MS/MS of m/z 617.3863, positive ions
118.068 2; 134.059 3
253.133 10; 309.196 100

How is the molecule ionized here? [2M+H]+
exact_mass_neutral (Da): 308.1889
Which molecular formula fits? C20H24N2O
Please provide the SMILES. CC(C)(C)c1ccc2c(c1)CCN2C(=O)c1ccc(CN)cc1
Which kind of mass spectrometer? Bruker timsTOF Pro 2
Collision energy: 40 eV
CCS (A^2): 272.0
